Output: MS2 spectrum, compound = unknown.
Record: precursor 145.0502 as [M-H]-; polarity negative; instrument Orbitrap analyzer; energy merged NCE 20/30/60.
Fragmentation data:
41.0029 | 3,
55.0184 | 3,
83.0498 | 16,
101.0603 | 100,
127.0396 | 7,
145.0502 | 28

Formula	C6H10O4
Name	2-METHYLGLUTARIC ACID
Smiles	CC(CCC(=O)O)C(=O)O
